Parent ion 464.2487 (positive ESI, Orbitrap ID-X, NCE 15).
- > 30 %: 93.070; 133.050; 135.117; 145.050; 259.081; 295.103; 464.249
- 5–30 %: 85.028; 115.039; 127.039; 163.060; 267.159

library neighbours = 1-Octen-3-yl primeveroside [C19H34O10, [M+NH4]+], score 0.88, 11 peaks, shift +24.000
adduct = [M+NH4]+
candidate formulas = C21H34O10 (-0.7 ppm), C26H36ClO2P (+1.6 ppm), C22H38O5S2 (-2.7 ppm), C18H34N6O3S2 (+3.3 ppm); 74 CHNOPSFCl formulas within 5 ppm
formula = C21H34O10
np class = Terpenoids > Monoterpenoids > Pinane monoterpenoids
name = [(1S,5R)-6,6-Dimethylbicyclo[3.1.1]hept-2-en-2-yl]methyl 6-O-alpha-L-arabinopyranosyl-beta-D-glucopyranoside
smiles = CC1(C)C2CC=C(COC3OC(COC4OCC(O)C(O)C4O)C(O)C(O)C3O)C1C2
reported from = Rhodiola sacra, Rhodiola chrysanthemifolia, Rhodiola sachalinensis and 1 more
